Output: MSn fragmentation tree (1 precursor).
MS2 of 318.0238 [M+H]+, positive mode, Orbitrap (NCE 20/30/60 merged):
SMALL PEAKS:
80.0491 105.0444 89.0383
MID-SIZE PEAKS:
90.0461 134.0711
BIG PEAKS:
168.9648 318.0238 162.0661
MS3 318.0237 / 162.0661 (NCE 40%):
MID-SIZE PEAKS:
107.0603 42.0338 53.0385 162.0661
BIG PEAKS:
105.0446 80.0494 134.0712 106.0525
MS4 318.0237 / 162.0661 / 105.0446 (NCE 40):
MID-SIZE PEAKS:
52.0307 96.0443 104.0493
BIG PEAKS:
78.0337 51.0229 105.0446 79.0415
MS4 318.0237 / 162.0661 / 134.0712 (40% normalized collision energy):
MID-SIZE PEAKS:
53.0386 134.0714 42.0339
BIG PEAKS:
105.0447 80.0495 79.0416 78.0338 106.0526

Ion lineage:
C14H13BrN3O+, minus C6H5Br gives C8H8N3O+, minus C2H3NO gives C6H5N2+
C14H13BrN3O+, minus C6H5Br gives C8H8N3O+, minus CO gives C7H8N3+
Question: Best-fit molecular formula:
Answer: C14H12BrN3O
Question: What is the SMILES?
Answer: Brc1ccc(CNc2cc(-c3ccco3)[nH]n2)cc1
